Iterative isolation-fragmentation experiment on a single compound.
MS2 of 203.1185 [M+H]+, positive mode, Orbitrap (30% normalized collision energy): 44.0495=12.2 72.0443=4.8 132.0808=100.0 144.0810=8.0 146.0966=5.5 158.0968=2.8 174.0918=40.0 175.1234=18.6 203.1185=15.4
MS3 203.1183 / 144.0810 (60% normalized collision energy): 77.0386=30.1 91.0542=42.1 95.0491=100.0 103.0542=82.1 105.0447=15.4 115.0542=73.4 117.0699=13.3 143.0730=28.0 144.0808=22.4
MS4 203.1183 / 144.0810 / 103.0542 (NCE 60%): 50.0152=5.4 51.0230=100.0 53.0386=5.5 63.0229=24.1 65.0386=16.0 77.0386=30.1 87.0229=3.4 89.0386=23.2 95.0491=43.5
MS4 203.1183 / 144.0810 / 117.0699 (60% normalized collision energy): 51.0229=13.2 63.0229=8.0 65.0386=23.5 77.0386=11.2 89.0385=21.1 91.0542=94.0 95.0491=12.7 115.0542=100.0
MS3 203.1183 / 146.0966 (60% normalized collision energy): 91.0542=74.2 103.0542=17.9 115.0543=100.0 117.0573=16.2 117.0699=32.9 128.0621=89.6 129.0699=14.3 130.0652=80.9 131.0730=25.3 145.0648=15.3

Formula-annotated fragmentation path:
C12H15N2O+, minus C2H5NO gives C10H10N+, minus C2H3N gives C8H7+
C12H15N2O+, minus C2H5NO gives C10H10N+, minus CHN gives C9H9+
C12H15N2O+, minus C2H3NO gives C10H12N+
{"formula": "C12H14N2O", "smiles": "C1NCC(=O)N2CCc3ccccc3C12", "name": "L-Praziquanamine"}
